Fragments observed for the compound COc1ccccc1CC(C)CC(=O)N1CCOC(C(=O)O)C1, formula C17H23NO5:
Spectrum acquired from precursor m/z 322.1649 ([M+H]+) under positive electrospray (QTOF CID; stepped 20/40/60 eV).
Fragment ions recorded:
+++ (>30%): m/z 91.0545 [C7H7+],121.0651 [C8H9O+],132.0658 [C5H10NO3+],191.1072 [C12H15O2+]
++ (5-30%): m/z 86.0603 [C4H8NO+],93.0701 [C7H9+],149.0963 [C10H13O+],158.0730 [C11H10O+],173.0965 [C12H13O+],322.1655 [C17H24NO5+]
+ (<5%): m/z 115.0547 [C9H7+],130.0503 [C5H8NO3+],135.0806 [C9H11O+],141.0703 [C11H9+],163.1120 [C11H15O+],214.1079 [C10H16NO4+]
Ion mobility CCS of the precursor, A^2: 172.9
